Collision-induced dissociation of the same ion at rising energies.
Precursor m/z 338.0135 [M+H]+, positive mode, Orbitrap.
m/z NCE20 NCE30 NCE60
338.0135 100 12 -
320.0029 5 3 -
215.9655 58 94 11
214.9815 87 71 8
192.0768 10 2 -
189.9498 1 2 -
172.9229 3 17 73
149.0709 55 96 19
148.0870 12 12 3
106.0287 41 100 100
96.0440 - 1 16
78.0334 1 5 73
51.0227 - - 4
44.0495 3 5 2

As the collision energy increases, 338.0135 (C13H13BrN3O3+) gives way to 106.0287 (C6H4NO+) as the dominant ion.
Which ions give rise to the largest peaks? 215.9655 C7H7BrNO2+; 214.9815 C7H8BrN2O+; 172.9229 C5H2BrO2+; 149.0709 C8H9N2O+; 148.0870 C8H10N3+; 106.0287 C6H4NO+; 96.0440 C5H6NO+; 78.0334 C5H4N+
Write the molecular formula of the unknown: C13H12BrN3O3
Any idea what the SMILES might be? O=C(NCCNC(=O)c1ccc(Br)o1)c1cccnc1
